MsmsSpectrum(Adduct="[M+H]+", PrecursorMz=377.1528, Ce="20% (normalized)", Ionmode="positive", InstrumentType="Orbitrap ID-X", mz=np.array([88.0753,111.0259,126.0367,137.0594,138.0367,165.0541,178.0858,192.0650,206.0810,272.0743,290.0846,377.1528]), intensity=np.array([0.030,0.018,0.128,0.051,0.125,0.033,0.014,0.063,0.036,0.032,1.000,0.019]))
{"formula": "C19H24N2O4S", "smiles": "COc1cccc(OCC(=O)NCC(c2cccs2)N2CCOCC2)c1"}
